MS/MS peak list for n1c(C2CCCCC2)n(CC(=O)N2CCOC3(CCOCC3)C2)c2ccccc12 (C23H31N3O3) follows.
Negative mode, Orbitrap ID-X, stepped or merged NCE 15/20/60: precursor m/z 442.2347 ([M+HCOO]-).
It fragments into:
>30%: 44.9977 | 5-30%: 396.2291, 346.0972 | <5%: 213.1391
